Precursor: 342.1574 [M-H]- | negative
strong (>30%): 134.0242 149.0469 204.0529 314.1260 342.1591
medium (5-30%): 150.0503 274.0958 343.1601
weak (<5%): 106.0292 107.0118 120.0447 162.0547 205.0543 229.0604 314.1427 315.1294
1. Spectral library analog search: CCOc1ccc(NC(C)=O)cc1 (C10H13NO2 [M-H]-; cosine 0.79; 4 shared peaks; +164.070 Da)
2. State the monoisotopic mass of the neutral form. 343.1644
3. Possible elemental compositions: C17H21N5O3 (+0.7 ppm), C12H22ClN9O (+3.2 ppm), C13H29NO7S (-5.2 ppm), C17H26FNO3S (+8.5 ppm), C12H19F2N9O (-9.9 ppm); 43 CHNOPSFCl formulas within 10 ppm
4. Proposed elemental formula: C17H21N5O3
5. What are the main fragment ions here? 314.1427 C16H18N4O3-; 314.1260 C15H16N5O3-; 274.0958 C12H12N5O3-; 204.0529 C8H6N5O2-; 149.0469 C6H5N4O-
6. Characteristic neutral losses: C2H4 (ethylene) to 314.1260
7. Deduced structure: Cn1cnc2c(C(=O)N3CC4(CCC4)C3C3CCCO3)n[nH]c2c1=O
8. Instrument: Bruker timsTOF Pro 2
9. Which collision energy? 40 eV
10. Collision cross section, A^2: 188.7
